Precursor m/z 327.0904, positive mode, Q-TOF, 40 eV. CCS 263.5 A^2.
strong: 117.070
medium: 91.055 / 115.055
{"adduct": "[M+H]+", "formula": "C16H14N4O2S", "smiles": "O=C(Cc1csc(-c2nnc[nH]2)n1)OCC=Cc1ccccc1", "name": "3-phenylprop-2-en-1-yl 2-[2-(4H-1,2,4-triazol-3-yl)-1,3-thiazol-4-yl]acetate"}
